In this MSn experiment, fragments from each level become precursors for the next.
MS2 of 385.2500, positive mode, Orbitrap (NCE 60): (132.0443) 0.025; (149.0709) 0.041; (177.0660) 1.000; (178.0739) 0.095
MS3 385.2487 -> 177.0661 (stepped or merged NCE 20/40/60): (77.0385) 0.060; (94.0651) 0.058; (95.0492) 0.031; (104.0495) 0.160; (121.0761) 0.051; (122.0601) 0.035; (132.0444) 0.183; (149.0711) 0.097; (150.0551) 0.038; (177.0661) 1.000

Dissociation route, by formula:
C23H33N2O3+ -(C14H24O)-> C9H9N2O2+
adduct: [M+H]+
formula: C23H32N2O3
class: Isoindoles and derivatives / Isoindoles
smiles: CC1CCC2C(C)(C)C(O)CCC2(C)C12Cc1c(O)cc3c(c1O2)C(N)=NC3
